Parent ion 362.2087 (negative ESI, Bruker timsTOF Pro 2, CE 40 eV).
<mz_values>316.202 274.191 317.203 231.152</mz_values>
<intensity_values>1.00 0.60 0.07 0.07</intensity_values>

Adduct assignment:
[M+HCOO]-
What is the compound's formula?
C18H27N3O2
Top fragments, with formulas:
316.202 C18H26N3O2-; 274.191 C16H24N3O-; 231.152 C14H19N2O-
Neutral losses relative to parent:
CH2O2 (formic acid from the adduct) to 316.202
SMILES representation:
C1CCCC(Cc2ccccc2)N1CC(=O)NCCNC(C)=O
